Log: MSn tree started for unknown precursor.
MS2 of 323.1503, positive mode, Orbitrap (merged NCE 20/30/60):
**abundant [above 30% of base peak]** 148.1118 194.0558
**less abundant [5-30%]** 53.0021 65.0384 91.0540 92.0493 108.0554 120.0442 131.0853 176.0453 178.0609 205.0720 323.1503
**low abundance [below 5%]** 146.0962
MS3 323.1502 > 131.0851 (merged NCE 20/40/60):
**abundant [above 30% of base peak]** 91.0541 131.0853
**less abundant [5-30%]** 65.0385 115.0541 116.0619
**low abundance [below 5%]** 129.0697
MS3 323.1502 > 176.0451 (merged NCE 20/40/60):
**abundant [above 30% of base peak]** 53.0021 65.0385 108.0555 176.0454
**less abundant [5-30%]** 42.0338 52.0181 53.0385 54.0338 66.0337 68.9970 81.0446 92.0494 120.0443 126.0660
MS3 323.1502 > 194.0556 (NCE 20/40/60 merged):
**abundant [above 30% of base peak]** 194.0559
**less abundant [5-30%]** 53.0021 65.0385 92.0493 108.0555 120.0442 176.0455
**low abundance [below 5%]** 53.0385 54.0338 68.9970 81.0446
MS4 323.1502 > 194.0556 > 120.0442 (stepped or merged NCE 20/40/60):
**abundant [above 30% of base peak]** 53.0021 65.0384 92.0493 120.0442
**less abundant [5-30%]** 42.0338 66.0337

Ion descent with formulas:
C18H19N4O2+ -(C8H8N4O2)-> C10H11+
C18H19N4O2+ -(C10H13N)-> C8H6N3O2+
Ion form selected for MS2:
[M+H]+
Molecular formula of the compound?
C18H18N4O2
Translate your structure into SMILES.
c1ccccc1C1CCN(C(=O)c2cn3nc(C)cc3[nH]c2=O)C1
